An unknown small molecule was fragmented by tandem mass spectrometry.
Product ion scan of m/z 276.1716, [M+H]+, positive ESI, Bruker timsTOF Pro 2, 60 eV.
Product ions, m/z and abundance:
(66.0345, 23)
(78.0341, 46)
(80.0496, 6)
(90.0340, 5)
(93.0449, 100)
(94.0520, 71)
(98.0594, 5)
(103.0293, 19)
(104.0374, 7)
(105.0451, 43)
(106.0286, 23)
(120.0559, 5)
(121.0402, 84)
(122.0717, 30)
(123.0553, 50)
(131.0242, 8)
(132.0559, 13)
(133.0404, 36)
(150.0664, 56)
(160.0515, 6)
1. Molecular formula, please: C15H21N3O2
2. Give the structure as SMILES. O=C(Nc1ccc(C(=O)N2CC(C)C2)cn1)C(C)(C)C
